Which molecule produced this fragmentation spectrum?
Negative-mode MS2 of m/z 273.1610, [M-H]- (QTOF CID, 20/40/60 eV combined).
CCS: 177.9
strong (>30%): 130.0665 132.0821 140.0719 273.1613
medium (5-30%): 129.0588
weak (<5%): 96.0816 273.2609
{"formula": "C16H22N2O2", "smiles": "CC(C)(C)C(=O)NCC(=O)Nc1ccc2c(c1)CCC2"}
